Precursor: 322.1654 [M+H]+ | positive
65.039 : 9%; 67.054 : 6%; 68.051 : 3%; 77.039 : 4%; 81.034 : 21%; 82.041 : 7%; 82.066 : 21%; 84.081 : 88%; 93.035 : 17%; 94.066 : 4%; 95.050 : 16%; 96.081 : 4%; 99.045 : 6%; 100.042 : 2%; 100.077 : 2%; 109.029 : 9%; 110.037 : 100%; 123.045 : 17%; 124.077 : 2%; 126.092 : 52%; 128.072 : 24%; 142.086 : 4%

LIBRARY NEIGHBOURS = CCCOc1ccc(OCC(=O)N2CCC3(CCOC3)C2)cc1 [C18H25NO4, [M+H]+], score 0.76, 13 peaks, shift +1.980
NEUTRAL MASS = 321.1576
FORMULA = C17H23NO5
FRAGMENTS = 128.072 C6H10NO2+; 126.092 C7H12NO+; 123.045 C7H7O2+; 110.037 C6H6O2+; 93.035 C6H5O+; 84.081 C5H10N+; 82.066 C5H8N+; 81.034 C5H5O+
SMILES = CCCOc1ccc(OCC(=O)N2CCCC(C(=O)O)C2)cc1
NAME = 1-[2-(4-propoxyphenoxy)acetyl]piperidine-3-carboxylic acid
INSTRUMENT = Bruker timsTOF Pro 2
COLLISION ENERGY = 60 eV
CCS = 183.2
